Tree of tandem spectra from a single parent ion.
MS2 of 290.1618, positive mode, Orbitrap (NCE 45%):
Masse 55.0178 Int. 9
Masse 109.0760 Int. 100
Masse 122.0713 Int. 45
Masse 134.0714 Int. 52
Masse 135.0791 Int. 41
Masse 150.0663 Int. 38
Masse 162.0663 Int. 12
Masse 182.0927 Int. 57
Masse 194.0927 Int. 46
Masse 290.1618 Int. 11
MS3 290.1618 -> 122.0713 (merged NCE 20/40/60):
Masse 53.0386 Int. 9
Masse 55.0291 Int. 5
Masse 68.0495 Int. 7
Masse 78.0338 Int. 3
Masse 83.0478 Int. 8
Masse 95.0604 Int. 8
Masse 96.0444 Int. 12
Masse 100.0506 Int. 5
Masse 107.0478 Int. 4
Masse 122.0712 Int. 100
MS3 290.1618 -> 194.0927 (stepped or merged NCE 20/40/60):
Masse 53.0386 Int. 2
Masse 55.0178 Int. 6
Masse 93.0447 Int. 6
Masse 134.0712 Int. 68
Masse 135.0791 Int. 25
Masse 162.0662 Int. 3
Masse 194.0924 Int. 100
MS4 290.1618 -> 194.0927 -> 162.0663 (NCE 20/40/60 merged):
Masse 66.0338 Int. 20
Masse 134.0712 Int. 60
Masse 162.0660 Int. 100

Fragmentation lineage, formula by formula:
C14H20N5O2+ -(C8H12N2O2)-> C6H8N3+
C14H20N5O2+ -(C5H8N2)-> C9H12N3O2+ -(CH4O)-> C8H8N3O+
Determine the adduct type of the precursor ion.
[M+H]+
What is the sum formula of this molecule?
C14H19N5O2
Putative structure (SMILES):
COC(=O)C1CCc2nnc(Cn3nc(C)cc3C)n2C1
